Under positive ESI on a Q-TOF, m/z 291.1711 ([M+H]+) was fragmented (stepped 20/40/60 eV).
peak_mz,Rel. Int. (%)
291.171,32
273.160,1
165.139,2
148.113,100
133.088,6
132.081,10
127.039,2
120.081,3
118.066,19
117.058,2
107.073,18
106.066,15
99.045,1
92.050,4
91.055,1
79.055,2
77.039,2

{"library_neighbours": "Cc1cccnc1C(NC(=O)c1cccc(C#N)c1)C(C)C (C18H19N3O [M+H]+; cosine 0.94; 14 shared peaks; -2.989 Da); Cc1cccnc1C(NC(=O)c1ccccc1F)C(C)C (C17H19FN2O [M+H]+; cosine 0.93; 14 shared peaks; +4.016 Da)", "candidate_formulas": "C9H22N8OS (+0.3 ppm), C16H22N2O3 (+2.7 ppm), C14H24F2N2S (+3.4 ppm), C9H19FN8O2 (+8.0 ppm); 15 CHNOPSFCl formulas within 10 ppm", "formula": "C16H22N2O3", "fragments": "148.113 C10H14N+, 133.088 C9H11N+, 132.081 C9H10N+, 118.066 C8H8N+, 107.073 C7H9N+, 106.066 C7H8N+, 92.050 C6H6N+", "rdbe": "7", "groups": "ester; amide; methoxy; pyridine", "smiles": "COC(=O)C1CC1C(=O)NC(c1ncccc1C)C(C)C"}
